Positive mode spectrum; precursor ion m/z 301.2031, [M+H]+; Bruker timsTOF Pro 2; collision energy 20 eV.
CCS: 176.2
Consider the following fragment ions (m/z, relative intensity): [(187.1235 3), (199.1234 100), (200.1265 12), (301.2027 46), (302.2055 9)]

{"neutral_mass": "300.1950", "candidate_formulas": "C14H25FN4O2 (-1.1 ppm), C17H24N4O (+2.7 ppm), C16H29ClN2O (-3.4 ppm), C11H26F2N4O3 (-4.9 ppm), C12H24F4N4 (+7.0 ppm); 11 CHNOPSFCl formulas within 10 ppm", "formula": "C17H24N4O", "fragments": "199.1234 C13H15N2+; 187.1235 C12H15N2+", "smiles": "Cc1ccccc1-n1nc(C)c(CNC(=O)CN(C)C)c1C"}
